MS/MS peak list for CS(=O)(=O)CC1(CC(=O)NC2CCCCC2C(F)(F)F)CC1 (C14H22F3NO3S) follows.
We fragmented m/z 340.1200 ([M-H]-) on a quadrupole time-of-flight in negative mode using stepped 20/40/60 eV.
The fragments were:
63.9631 <18>
78.9861 <59>
132.0247 <17>
147.0491 <75>
340.1209 <100>
